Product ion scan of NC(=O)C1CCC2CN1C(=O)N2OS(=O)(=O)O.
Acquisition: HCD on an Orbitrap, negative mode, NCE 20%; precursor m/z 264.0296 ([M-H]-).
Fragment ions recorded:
[
[264.0285] 100 [C7H10N3O6S-]
[95.9519] 15 [O4S-]
[96.9597] 13 [HO4S-]
[79.9570] 10 [O3S-]
]
